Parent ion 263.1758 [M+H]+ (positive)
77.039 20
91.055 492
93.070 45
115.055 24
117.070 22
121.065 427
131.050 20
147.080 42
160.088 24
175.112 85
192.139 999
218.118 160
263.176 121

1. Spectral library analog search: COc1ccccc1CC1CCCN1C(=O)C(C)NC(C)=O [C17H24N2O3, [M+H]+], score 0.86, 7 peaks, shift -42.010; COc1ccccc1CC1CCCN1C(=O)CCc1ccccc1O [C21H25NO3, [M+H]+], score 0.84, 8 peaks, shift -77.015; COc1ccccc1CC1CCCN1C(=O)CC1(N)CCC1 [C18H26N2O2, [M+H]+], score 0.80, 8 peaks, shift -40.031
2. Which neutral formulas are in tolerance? C8H22N8S (-1.1 ppm), C15H22N2O2 (+1.5 ppm), C13H27O3P (-4.8 ppm), C14H27ClO2 (-5.5 ppm); 7 CHNOPSFCl formulas within 10 ppm
3. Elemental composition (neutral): C15H22N2O2
4. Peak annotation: 218.118 C13H16NO2+, 192.139 C12H18NO+, 175.112 C12H15O+, 121.065 C8H9O+, 91.055 C7H7+
5. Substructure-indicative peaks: 91.055 = benzyl/tropylium, 77.039 = phenyl
6. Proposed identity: N-ethyl-2-[(2-methoxyphenyl)methyl]pyrrolidine-1-carboxamide
7. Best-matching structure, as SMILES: CCNC(=O)N1CCCC1Cc1ccccc1OC
8. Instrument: Bruker timsTOF Pro 2
9. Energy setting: 20/40/60 eV combined
10. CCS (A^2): 160.8
